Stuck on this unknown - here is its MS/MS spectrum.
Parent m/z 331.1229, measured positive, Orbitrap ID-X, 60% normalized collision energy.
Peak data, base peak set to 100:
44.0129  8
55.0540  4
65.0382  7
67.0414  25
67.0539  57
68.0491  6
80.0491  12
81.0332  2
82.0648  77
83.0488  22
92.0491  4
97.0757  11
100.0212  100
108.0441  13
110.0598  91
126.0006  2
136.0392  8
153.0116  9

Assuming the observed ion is [M+H]+, M is 331.1229 - 1.0073 = 330.1156 Da.
Entry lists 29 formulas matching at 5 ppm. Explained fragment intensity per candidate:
C13H19FN4O3S -1.7 ppm, 100%
C16H18N4O2S +1.7 ppm, 100%
C14H23N2O3PS -3.3 ppm, 100%
C15H23ClN2O2S -3.8 ppm, 100%
Equal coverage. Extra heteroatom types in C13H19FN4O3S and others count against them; C16H18N4O2S stands (+1.7 ppm, RDBE 10).
Product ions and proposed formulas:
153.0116 C6H5N2OS+, loss of C10H14N2O
110.0598 C6H8NO+, loss of C10H11N3OS
108.0441 C6H6NO+, loss of C10H13N3OS
100.0212 C4H6NS+, loss of C12H13N3O2
97.0757 C5H9N2+, loss of C11H10N2O2S
83.0488 C5H7O+, loss of C11H12N4OS
82.0648 C5H8N+, loss of C11H11N3O2S
80.0491 C5H6N+, loss of C11H13N3O2S
67.0539 C5H7+, loss of C11H12N4O2S
Hence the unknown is Cc1cc(C)n(C(CNC(=O)Nc2cccs2)c2ccco2)n1, corresponding to C16H18N4O2S.
